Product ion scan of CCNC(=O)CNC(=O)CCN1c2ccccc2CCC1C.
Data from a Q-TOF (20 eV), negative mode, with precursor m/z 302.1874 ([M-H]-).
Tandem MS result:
**over 30%** 155.0833 [C7H11N2O2-]
**5 to 30%** 146.0967 [C10H12N-]; 156.0780 [C6H10N3O2-]
CCS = 178.3
